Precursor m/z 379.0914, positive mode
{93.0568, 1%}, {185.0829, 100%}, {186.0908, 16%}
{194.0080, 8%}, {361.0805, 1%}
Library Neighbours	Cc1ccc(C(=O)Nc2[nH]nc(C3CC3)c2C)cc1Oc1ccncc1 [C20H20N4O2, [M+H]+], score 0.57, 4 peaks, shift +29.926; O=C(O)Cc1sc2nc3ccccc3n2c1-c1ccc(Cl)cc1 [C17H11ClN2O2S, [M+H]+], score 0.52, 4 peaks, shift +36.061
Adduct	[M+H]+
Formula	C20H14N2O6
Rdbe	15
Class	Benzenoids > Benzene and substituted derivatives > Anilides
Smiles	O=C(Nc1ccc(Oc2ccccc2)cc1)c1cccc([N+](=O)[O-])c1C(=O)O
Instrument	Orbitrap ID-X
Collision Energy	20% (normalized)
